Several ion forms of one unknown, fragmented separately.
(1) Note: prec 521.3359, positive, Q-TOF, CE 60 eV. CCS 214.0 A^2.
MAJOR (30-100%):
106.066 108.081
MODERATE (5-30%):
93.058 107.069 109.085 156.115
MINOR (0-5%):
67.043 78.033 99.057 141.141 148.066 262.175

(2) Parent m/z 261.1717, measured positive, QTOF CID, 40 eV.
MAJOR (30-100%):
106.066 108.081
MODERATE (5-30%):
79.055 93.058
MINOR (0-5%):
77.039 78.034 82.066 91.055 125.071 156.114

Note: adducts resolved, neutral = 260.1643 from 521.3359 as [2M+H]+; 260.1644 from 261.1717 as [M+H]+.
1. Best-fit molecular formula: C14H20N4O
2. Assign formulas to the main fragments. from the [M+H]+ precursor, 108.081 C7H10N+, 106.066 C7H8N+, 93.058 C6H7N+, 79.055 C6H7+, 77.039 C6H5+
3. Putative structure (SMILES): Cc1ncccc1CN1CCC2C(C1)NC(=O)N2C
